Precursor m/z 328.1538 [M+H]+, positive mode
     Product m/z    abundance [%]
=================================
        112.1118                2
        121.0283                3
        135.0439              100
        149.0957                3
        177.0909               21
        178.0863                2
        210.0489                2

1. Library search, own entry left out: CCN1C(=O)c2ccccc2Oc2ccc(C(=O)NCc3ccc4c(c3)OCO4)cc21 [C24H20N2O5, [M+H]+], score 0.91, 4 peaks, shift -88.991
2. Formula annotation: C19H21NO4
3. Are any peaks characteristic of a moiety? 135.0439 = methylenedioxybenzyl or methoxybenzoyl
4. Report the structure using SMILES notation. CCCCOc1ccc(C(=O)NCc2ccc3c(c2)OCO3)cc1
5. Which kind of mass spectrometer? Orbitrap ID-X
6. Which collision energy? NCE 30%
